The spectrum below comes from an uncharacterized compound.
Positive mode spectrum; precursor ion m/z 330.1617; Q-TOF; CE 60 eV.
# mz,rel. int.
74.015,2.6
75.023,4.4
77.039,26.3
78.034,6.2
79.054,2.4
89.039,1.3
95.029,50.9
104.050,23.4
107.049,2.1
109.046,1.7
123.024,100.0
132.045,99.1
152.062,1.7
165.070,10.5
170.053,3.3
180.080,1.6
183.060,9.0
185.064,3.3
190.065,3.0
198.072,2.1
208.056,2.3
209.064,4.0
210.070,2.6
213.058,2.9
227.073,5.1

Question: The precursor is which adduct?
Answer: [M+H]+
Question: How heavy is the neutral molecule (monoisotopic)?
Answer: 329.1540
Question: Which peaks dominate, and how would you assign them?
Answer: 132.045 C8H6NO+, 123.024 C7H4FO+, 104.050 C7H6N+, 95.029 C6H4F+, 77.039 C6H5+
Question: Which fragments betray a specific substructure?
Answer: 77.039 = phenyl
Question: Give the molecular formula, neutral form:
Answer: C18H20FN3O2
Question: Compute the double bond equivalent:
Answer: 10
Question: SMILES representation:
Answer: CC(C)NC(=O)NCc1cccc(NC(=O)c2ccc(F)cc2)c1
